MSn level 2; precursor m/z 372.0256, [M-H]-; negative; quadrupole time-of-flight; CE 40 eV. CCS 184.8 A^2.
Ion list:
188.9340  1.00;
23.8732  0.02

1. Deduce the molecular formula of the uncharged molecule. C15H17BrFNO4
2. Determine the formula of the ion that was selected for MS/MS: C15H16BrFNO4-
3. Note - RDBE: 7
4. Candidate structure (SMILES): CC(Oc1ccc(F)cc1Br)C(=O)N1CCCC(C(=O)O)C1
5. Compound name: 1-[2-(2-bromo-4-fluorophenoxy)propanoyl]piperidine-3-carboxylic acid
